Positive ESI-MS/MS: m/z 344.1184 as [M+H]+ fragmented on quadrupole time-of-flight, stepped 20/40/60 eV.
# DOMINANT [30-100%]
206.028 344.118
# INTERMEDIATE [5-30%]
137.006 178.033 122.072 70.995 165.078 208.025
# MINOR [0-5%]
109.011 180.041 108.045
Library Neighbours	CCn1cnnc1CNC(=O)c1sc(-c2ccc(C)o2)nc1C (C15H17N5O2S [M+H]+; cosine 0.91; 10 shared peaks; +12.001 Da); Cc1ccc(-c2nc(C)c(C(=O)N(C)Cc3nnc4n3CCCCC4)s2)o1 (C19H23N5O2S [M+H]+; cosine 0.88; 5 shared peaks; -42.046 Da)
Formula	C16H17N5O2S
Precursor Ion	C16H18N5O2S+
Smiles	Cc1ccc(-c2nc(C)c(C(=O)NCc3nnc4n3CCC4)s2)o1
